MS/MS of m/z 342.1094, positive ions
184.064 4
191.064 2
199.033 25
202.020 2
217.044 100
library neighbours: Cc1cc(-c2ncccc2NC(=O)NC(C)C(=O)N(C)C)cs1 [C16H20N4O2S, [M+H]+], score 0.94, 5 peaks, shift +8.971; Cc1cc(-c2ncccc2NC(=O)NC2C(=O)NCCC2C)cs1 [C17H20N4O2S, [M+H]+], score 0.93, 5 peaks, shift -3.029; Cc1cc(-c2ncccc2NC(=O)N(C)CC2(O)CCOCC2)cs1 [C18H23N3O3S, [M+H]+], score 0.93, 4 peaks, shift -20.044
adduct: [M+H]+
candidate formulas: C15H17F2N3O2S (+3.4 ppm), C9H20Cl2F3N5O (+7.1 ppm), C10H12FN9O4 (+7.3 ppm), C12H13F2N7O3 (-7.8 ppm), C13H25FNO2PS2 (-8.0 ppm); 77 CHNOPSFCl formulas within 10 ppm
formula: C15H17F2N3O2S
smiles: C(CO)N(CC(F)F)C(=O)Nc1cccnc1-c1ccc(C)s1
instrument: Bruker timsTOF Pro 2
collision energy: 40 eV
